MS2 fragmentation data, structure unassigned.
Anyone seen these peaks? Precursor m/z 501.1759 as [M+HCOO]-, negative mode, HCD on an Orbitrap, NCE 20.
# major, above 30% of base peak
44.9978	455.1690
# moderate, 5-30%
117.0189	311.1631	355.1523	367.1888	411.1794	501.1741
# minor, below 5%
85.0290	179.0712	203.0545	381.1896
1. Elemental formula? C25H28O8
2. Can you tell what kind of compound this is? Furopyrans
3. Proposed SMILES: C=C1C2(C=CC(=O)OC2(C)C)CCC2(C)C13OC14C(=O)OC(C)(C(=C)C12C(=O)OC4C)C3O
4. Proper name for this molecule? Dehydroaustinol
5. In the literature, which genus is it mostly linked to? Penicillium
